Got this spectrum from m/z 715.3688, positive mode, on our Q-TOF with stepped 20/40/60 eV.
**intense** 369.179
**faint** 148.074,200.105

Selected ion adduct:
[2M+Na]+
Exact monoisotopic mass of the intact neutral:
346.1893
From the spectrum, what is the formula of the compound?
C19H26N2O4
Q: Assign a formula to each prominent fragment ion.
369.179 C19H26N2NaO4+
Assigned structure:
CC1CC(C(=O)O)CN(C(=O)NCc2ccccc2OCC2CC2)C1
